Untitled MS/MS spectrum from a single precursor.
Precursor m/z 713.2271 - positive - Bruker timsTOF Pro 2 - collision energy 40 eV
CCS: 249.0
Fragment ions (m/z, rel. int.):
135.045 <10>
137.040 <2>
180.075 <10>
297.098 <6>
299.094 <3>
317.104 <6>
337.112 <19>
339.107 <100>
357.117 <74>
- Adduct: [2M+H]+
- Composition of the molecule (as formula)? C15H15F3N4O3
- Key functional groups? carboxylic acid, urea, benzene ring, pyrazole, trifluoromethyl
- Identify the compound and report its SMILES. CCn1ncc(NC(=O)NCc2cccc(C(=O)O)c2)c1C(F)(F)F
